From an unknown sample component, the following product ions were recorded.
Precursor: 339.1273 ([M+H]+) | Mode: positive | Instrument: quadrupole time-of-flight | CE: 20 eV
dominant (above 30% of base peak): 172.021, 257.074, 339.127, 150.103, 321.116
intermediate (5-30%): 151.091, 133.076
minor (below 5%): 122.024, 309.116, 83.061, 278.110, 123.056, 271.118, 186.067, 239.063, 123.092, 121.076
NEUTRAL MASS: 338.1190
NEUTRAL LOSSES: H2O (water) to 321.116
FORMULA: C15H16F2N4O3
GROUPS: amide; pyridine; pyrazole
SMILES: Cn1cc(C2OCCC2NC(=O)c2ccc(OC(F)F)nc2)cn1
NAME: rac-6-(difluoromethoxy)-N-[(2R,3S)-2-(1-methyl-1H-pyrazol-4-yl)oxolan-3-yl]pyridine-3-carboxamide
